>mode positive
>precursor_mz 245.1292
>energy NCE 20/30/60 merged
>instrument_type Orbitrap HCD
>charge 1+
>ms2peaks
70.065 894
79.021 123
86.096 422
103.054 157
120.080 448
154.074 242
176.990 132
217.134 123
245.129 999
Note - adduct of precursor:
[M+H]+
Assigned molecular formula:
C14H16N2O2
What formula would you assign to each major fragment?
217.134 C13H17N2O+; 154.074 C7H10N2O2+; 120.080 C8H10N+; 103.054 C8H7+; 70.065 C4H8N+
Diagnostic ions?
120.080 = phenylalanine immonium, 70.065 = pyrrolinium (proline/pyrrolidine immonium)
Chemical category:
Amino acids, peptides, and analogues
Give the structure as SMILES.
O=C1NC(Cc2ccccc2)C(=O)N2CCCC12
Which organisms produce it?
Streptomyces xiamenensis, Vibrio anguillarum, Aspergillus fumigatus and 12 more
